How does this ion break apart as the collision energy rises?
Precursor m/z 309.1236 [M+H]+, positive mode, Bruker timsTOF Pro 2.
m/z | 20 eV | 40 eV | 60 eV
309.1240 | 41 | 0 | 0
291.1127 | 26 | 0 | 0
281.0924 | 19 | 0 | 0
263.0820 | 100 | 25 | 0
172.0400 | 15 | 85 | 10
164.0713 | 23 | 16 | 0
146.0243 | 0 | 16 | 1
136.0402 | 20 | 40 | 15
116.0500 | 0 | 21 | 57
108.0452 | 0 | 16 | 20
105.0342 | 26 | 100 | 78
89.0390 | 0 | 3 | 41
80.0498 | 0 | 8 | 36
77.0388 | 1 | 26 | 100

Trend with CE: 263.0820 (C16H11N2O2+) dominant early, 77.0388 (C6H5+) dominant late.
Write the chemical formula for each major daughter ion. 291.1127 C18H15N2O2+, 281.0924 C16H13N2O3+, 263.0820 C16H11N2O2+, 172.0400 C10H6NO2+, 164.0713 C9H10NO2+, 146.0243 C8H4NO2+, 136.0402 C7H6NO2+, 116.0500 C8H6N+. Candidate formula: C18H16N2O3. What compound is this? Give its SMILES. CCOc1ccccc1NC(=O)c1cc(-c2ccccc2)on1. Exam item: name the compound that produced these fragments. N-(2-ethoxyphenyl)-5-phenyl-1,2-oxazole-3-carboxamide.
